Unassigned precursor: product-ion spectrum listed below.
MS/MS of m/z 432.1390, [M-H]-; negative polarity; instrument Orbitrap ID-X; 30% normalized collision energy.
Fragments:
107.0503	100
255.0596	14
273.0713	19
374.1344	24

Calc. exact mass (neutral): 433.1460
Formula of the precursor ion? C24H22N3O3S-
What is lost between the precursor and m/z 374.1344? C2H2O2
Molecular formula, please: C24H23N3O3S
What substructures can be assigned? amide; lactam; benzene ring; pyridine
Connectivity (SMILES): CCN1C(=O)c2cccnc2Sc2cc(CNC(=O)COc3cccc(C)c3)ccc21
Library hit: N-[(6-ETHYL-5-OXO-5,6-DIHYDROPYRIDO[2,3-B][1,5]BENZOTHIAZEPIN-9-YL)METHYL]-2-(3-METHYLPHENOXY)ACETAMIDE
